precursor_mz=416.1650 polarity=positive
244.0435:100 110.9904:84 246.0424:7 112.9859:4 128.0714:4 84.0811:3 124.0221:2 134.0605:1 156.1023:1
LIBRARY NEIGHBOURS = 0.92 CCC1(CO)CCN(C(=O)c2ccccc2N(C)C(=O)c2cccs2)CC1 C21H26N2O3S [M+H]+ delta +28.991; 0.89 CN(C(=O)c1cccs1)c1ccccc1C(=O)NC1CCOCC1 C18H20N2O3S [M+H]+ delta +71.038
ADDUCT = [M+H]+
CANDIDATE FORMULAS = C22H21N7S (-0.5 ppm), C16H20F3N7O3 (-0.6 ppm), C21H31ClFNS2 (+1.6 ppm), C21H25N3O4S (+2.8 ppm); 144 CHNOPSFCl formulas within 10 ppm
FORMULA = C21H25N3O4S
FRAGMENTS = 244.0435 C13H10NO2S+, 128.0714 C6H10NO2+, 110.9904 C5H3OS+, 84.0811 C5H10N+
SMILES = CCOC(=O)N1CCC(NC(=O)c2ccccc2N(C)C(=O)c2cccs2)CC1
INSTRUMENT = Bruker timsTOF Pro 2
COLLISION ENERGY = 40 eV
CCS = 189.2
